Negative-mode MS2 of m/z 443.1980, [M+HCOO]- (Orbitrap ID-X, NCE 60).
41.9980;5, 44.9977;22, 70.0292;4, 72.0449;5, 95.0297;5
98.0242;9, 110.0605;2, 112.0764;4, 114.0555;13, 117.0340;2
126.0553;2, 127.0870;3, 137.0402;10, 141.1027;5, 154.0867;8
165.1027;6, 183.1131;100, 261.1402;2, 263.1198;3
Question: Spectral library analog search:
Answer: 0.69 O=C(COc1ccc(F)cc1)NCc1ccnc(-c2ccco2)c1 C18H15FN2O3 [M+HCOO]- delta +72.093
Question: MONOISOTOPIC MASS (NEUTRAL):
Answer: 398.2006
Question: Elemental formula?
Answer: C23H27FN2O3
Question: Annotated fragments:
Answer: 183.1131 C9H15N2O2-; 165.1027 C9H13N2O-; 154.0867 C8H12NO2-; 114.0555 C5H8NO2-; 98.0242 C4H4NO2-
Question: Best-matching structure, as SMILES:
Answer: CC(O)(CNC(=O)C1CCCN(C(=O)Cc2ccccc2)C1)c1ccc(F)cc1
